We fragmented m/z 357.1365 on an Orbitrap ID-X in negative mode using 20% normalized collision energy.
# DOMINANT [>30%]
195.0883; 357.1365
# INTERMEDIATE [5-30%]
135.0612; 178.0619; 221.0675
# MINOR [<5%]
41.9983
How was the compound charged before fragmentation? [M-H]-. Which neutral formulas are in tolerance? C18H19FN4O3 (-1.0 ppm), C12H20FN8O2P (+1.9 ppm), C11H25ClFN6O2P (-3.2 ppm); 40 CHNOPSFCl formulas within 5 ppm. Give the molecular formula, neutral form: C18H19FN4O3. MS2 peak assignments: 221.0675 C9H9N4O3-, 195.0883 C8H11N4O2-, 178.0619 C8H8N3O2-. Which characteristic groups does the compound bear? amide; benzene ring; pyrrolidine; pyrimidine; aryl fluoride. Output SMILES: O=C(CC=Cc1ccccc1F)NC1CCN(c2cc(=O)[nH]c(=O)[nH]2)C1.
